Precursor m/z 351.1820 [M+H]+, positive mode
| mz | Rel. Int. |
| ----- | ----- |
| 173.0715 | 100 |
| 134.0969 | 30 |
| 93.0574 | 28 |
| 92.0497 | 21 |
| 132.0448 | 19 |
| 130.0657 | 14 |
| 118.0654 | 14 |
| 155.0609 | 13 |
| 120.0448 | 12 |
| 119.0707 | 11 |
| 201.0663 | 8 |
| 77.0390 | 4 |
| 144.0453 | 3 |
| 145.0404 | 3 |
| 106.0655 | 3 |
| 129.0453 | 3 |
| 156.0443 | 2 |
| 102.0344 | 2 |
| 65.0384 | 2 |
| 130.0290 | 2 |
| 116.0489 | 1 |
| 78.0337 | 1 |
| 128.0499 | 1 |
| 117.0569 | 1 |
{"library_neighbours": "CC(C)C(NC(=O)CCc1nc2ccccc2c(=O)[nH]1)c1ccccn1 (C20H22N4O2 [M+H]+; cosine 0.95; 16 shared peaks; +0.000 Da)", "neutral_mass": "350.1743", "formula": "C20H22N4O2", "fragments": "173.0715 C10H9N2O+, 134.0969 C9H12N+, 93.0574 C6H7N+", "diagnostic_ions": "77.0390 = phenyl", "groups": "amide; benzene ring; pyridine; pyrimidine", "smiles": "CCCC(NC(=O)CCc1nc2ccccc2c(=O)[nH]1)c1ccccn1", "instrument": "Bruker timsTOF Pro 2", "collision_energy": "60 eV", "ccs": "184.1"}
